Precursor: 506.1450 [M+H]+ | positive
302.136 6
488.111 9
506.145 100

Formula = C26H21F2N5O2S
Fragments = 488.111 C26H18F2N4O2S+
Class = Benzimidazoles / Phenylbenzimidazoles
Smiles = Cn1cc(-c2ccc3c(c2)ncn3-c2cc(NS(=O)(=O)C3CC3)cc(-c3ccc(F)cc3F)c2)cn1
Instrument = Orbitrap ID-X
Collision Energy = 20% (normalized)
